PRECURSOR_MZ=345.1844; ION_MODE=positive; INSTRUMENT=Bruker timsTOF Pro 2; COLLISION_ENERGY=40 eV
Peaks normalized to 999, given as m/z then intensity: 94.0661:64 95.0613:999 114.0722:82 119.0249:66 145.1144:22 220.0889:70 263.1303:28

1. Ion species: [M+H]+
2. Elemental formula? C17H21FN6O
3. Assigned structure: CN(CC1CC(F)CN1Cc1nccn1C)C(=O)c1c[nH]c(C#N)c1
